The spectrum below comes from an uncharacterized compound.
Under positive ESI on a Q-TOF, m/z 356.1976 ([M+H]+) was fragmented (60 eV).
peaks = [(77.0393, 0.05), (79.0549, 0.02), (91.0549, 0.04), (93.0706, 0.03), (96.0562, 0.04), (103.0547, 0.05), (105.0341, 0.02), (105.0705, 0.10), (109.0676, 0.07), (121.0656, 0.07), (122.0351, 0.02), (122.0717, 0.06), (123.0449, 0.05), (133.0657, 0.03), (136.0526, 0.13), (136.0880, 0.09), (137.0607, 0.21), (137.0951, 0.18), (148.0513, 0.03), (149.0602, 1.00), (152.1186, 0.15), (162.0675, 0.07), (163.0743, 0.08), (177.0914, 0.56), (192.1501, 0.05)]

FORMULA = C20H25N3O3
SMILES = n1cc(NC(=O)C(C)(C)c2ccc3c(c2)OCCO3)cnc1C(C)(C)C
